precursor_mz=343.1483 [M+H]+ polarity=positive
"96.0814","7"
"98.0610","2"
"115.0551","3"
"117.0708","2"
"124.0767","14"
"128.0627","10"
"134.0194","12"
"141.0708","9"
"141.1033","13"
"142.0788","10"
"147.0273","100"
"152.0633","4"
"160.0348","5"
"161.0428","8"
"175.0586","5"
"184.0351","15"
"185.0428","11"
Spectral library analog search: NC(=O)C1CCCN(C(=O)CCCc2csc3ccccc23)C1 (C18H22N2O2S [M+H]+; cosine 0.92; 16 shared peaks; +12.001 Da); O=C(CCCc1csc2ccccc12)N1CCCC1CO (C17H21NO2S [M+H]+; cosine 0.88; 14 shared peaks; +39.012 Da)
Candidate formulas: C19H22N2O2S (+2.4 ppm), C18H27ClO2S (-2.9 ppm), C11H20F6N2O3 (+9.4 ppm), C18H21F3O3 (-9.5 ppm); 65 CHNOPSFCl formulas within 10 ppm
Identify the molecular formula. C19H22N2O2S
Composition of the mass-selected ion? C19H23N2O2S+
Interpreted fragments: 185.0428 C12H9S+; 184.0351 C12H8S+; 161.0428 C10H9S+; 147.0273 C9H7S+; 141.1033 C7H13N2O+; 134.0194 C8H6S+; 124.0767 C7H10NO+; 96.0814 C6H10N+
Substructure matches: amide; lactam; benzene ring; piperidine; thiophene
Compound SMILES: O=C1NCC2C1CCCN2C(=O)CCCc1csc2ccccc12
Putative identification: rac-(4aR,7aS)-1-[4-(1-benzothiophen-3-yl)butanoyl]-octahydro-1H-pyrrolo[3,4-b]pyridin-5-one
Instrument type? Bruker timsTOF Pro 2
Energy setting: 60 eV
CCS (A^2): 177.1
